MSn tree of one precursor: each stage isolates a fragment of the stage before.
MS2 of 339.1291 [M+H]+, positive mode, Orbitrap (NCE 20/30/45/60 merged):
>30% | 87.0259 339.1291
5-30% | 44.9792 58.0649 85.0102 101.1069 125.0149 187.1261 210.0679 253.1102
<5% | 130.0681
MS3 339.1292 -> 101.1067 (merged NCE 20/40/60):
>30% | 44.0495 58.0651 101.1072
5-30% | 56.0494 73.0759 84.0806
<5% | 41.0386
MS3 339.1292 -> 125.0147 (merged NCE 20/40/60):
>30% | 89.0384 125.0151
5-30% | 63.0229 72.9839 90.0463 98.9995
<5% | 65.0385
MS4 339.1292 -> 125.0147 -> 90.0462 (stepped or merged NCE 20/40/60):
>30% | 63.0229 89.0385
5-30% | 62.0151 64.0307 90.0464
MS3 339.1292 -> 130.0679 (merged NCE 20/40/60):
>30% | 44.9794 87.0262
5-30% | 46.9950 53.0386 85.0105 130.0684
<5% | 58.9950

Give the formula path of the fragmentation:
C17H24ClN2OS+ -(C12H11ClOS)-> C5H13N2+
C17H24ClN2OS+ -(C10H18N2OS)-> C7H6Cl+ -(Cl)-> C7H6+
C17H24ClN2OS+ -(C11H12ClNO)-> C6H12NS+
Give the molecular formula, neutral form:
C17H23ClN2OS
Give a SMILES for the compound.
O=C(Cc1ccccc1Cl)N1CCCN(C2CCSC2)CC1
